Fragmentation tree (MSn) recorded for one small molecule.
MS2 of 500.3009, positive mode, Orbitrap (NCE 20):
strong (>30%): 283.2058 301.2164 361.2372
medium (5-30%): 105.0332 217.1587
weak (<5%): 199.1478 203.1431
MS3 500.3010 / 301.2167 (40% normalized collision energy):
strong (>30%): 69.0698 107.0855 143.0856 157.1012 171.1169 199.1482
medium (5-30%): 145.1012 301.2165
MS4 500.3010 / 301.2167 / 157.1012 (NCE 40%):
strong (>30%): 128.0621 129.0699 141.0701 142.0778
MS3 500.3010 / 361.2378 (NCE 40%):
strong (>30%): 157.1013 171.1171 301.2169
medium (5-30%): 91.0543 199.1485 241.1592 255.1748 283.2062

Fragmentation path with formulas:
C29H42NO6+, minus C9H13NO4 gives C20H29O2+, minus C8H16O2 gives C12H13+
C29H42NO6+, minus C7H9NO2 gives C22H33O4+
adduct: [M+NH4]+
formula: C29H38O6
class: Lipids and lipid-like molecules > Prenol lipids > Diterpenoids
smiles: CC(=O)OC1C(OC(=O)c2ccccc2)C2C(C)(C)CC(=O)CC2(C)C23CCC(C)(C2)C(O)CC13
